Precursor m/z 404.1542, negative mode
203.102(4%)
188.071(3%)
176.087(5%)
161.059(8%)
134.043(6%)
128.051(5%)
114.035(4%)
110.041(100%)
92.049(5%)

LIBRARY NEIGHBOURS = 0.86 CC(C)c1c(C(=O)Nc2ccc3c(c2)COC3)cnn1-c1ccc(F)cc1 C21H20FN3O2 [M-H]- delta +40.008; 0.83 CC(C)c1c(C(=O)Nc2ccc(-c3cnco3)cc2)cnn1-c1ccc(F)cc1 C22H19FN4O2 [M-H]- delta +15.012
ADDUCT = [M-H]-
FORMULA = C22H20FN5O2
SMILES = CC(C)c1c(C(=O)NCc2nc(-c3ccccc3)no2)cnn1-c1ccc(F)cc1
NAME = 1-(4-fluorophenyl)-N-[(3-phenyl-1,2,4-oxadiazol-5-yl)methyl]-5-(propan-2-yl)-1H-pyrazole-4-carboxamide
INSTRUMENT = Bruker timsTOF Pro 2
COLLISION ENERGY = 60 eV
CCS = 208.9
